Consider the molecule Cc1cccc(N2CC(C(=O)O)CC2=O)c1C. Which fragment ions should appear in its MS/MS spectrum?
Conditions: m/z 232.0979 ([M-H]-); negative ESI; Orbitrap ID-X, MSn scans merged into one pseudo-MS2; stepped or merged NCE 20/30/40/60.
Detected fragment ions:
# >30%
55.0187 [C3H3O-]; 99.0084 [C4H3O3-]; 120.0817 [C8H10N-]; 156.0815 [C11H10N-]; 174.0920 [C11H12NO-]; 188.1075 [C12H14NO-]; 202.0868 [C12H12NO2-]; 232.0972 [C13H14NO3-]
# 5-30%
67.0186 [C4H3O-]; 130.0660 [C9H8N-]; 131.0374 [C8H5NO-]; 146.0608 [C9H8NO-]; 155.0738 [C11H9N-]; 158.0971 [C11H12N-]; 184.0763 [C12H10NO-]
# <5%
41.9983 [CNO-]; 44.9977 [CHO2-]; 53.0031 [C3HO-]
